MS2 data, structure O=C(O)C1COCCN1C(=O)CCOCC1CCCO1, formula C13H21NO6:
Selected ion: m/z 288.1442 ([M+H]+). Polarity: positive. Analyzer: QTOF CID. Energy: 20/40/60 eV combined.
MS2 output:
85.065,0.847;86.061,1.000;130.050,0.441;132.066,0.871;140.071,0.099;157.086,0.167;168.066,0.096;186.076,0.745;204.086,0.108;242.139,0.495;270.134,0.255;288.145,0.348
